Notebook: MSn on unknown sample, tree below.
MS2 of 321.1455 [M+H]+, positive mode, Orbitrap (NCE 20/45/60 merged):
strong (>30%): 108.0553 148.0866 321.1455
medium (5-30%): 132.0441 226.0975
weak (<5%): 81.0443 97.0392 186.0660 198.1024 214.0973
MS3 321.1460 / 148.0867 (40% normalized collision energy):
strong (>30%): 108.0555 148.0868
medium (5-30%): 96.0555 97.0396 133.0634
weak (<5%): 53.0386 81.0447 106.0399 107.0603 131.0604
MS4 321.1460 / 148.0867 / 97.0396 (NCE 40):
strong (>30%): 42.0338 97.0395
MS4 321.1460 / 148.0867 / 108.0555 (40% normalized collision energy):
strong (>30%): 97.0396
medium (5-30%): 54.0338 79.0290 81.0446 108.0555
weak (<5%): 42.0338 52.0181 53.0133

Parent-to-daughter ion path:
C17H17N6O+, minus C9H7N3O gives C8H10N3+, minus C3H4 gives C5H6N3+
Deduce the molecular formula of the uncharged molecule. C17H16N6O. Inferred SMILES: c1cc(-c2ccncc2)nn(CC2CN(c3ncccn3)C2)c1=O.
